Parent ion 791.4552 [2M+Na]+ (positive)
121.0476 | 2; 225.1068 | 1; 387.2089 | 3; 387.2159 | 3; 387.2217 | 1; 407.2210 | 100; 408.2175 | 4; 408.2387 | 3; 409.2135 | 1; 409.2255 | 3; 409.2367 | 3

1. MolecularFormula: C22H29FN4O
2. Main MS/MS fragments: 387.2159 C22H28N4NaO+
3. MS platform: Bruker timsTOF Pro 2
4. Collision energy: 60 eV
5. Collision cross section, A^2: 279.3
